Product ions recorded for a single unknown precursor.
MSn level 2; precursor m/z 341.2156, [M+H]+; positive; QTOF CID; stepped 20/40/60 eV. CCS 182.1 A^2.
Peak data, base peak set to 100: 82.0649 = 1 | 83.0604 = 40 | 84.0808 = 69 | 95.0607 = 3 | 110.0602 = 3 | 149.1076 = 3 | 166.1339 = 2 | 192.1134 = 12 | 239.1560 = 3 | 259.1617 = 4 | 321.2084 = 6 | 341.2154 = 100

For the [M+H]+ case the neutral comes to 341.2156 - 1.0073 = 340.2083 Da.
formula_candidates=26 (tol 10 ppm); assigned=C17H26F2N4O; error=+2.5 ppm; rdbe=6
Main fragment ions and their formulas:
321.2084 C17H26FN4O+, loss of hydrogen fluoride (FH)
259.1617 C13H21F2N2O+, loss of C4H6N2
192.1134 C10H14N3O+, loss of C7H13F2N
149.1076 C9H13N2+, loss of C8H14F2N2O
110.0602 C6H8NO+, loss of C11H19F2N3
84.0808 C5H10N+, loss of C12H17F2N3O; tetrahydropyridinium (piperidine type)
83.0604 C4H7N2+, loss of C13H20F2N2O
Substructures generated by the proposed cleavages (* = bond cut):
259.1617 *C1CCCCN1C(=O)NCC1CCC(F)(F)CC1
192.1134 *C(=O)N1CCCCC1c1ccnn1C
149.1076 *CCCCC(*)c1ccnn1C
110.0602 *C(=O)N1CCCCC1*
Taken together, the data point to N-[(4,4-difluorocyclohexyl)methyl]-2-(1-methyl-1H-pyrazol-5-yl)piperidine-1-carboxamide (C17H26F2N4O; C1CC(F)(F)CCC1CNC(=O)N1CCCCC1c1ccnn1C).
